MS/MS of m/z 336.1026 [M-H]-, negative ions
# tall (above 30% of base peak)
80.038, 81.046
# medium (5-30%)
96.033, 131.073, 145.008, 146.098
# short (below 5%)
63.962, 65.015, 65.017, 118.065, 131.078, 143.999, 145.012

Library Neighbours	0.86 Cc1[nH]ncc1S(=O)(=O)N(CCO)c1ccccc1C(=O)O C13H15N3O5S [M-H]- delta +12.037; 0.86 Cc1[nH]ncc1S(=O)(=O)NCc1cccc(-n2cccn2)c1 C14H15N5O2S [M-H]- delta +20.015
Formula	C15H19N3O4S
Fragments	146.098 C10H12N-, 145.008 C4H5N2O2S-, 143.999 C4H4N2O2S-, 81.046 C4H5N2-, 80.038 C4H4N2-
Groups	carboxylic acid, aniline nitrogen, sulfonamide, benzene ring, pyrazole
Smiles	O=C(O)C(CC)Cc1ccc(NS(=O)(=O)c2cn[nH]c2C)cc1
Instrument	Bruker timsTOF Pro 2
Collision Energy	60 eV
Ccs	168.5
